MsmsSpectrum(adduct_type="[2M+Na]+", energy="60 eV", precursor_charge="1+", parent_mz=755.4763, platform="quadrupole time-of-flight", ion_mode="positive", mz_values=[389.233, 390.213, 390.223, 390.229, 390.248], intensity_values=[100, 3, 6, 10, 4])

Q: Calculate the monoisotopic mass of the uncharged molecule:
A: 366.2420
Q: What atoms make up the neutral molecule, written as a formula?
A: C22H30N4O
